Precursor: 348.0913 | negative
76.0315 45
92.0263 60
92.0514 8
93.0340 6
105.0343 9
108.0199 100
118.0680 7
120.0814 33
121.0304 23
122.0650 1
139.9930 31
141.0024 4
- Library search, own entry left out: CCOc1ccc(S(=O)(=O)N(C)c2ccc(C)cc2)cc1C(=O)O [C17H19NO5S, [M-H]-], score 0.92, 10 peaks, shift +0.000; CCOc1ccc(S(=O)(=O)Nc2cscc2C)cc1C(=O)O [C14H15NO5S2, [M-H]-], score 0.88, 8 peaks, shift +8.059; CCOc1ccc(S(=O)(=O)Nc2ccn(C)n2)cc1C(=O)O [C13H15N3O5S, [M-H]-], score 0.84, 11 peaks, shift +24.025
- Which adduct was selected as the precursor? [M-H]-
- exact_mass_neutral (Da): 349.0984
- Possible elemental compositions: C17H19NO5S (+0.5 ppm), C20H16ClN3O (+1.1 ppm), C10H14ClF2N9O (+2.3 ppm), C11H17FN5O5P (+9.9 ppm), C10H20FNO11 (-9.9 ppm); 85 CHNOPSFCl formulas within 10 ppm
- what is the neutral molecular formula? C17H19NO5S
- Annotated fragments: 139.9930 C6H4O2S-; 120.0814 C8H10N-; 108.0199 C6H4O2-; 92.0263 C6H4O-; 76.0315 C6H4-
- What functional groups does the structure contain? carboxylic acid, aniline nitrogen, sulfonamide, benzene ring
- Predicted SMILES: CCOc1ccc(S(=O)(=O)N(CC)c2ccccc2)cc1C(=O)O
- Instrument: Bruker timsTOF Pro 2
- Which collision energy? 60 eV
- CCS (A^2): 187.5
